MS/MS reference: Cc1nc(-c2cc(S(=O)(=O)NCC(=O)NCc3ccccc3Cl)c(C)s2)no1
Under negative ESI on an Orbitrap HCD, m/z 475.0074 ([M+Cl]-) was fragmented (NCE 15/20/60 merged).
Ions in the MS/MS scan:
- +++ (over 30%): 439.0306; 83.0244 [C3H3N2O-]
- ++ (5 to 30%): 397.0186; 197.0478 [C9H10ClN2O-]; 166.0434; 153.0118; 150.9961; 137.0171
